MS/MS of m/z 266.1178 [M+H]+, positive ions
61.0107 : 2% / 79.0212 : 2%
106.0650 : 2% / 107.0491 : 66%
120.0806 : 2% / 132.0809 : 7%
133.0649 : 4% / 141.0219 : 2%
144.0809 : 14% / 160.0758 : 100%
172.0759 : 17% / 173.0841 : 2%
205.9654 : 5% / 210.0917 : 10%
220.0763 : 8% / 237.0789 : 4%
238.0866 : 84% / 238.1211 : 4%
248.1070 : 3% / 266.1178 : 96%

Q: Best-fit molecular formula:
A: C17H15NO2
Q: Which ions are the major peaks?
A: 238.0866 C15H12NO2+, 220.0763 C15H10NO+, 210.0917 C14H12NO+, 172.0759 C11H10NO+, 160.0758 C10H10NO+, 144.0809 C10H10N+, 132.0809 C9H10N+, 107.0491 C7H7O+
Q: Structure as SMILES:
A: CCOc1ccccc1C=C1C(=O)Nc2ccccc21
Q: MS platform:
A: Orbitrap ID-X
Q: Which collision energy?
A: NCE 20%
